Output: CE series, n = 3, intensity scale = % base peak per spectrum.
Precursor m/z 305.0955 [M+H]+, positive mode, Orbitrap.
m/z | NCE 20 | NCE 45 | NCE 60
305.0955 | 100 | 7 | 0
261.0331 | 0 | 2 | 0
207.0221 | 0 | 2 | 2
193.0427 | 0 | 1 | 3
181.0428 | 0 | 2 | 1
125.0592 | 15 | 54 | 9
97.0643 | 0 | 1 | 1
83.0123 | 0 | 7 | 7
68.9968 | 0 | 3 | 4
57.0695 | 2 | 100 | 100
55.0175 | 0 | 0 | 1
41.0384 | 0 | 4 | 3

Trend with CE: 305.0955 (C15H17N2O3S+) dominant early, 57.0695 (C4H9+) dominant late.
Fragments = 57.0695 C4H9+
Formula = C15H16N2O3S
Smiles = CCCCc1c(O)nc2sc3cc(OC)ccc3n2c1=O
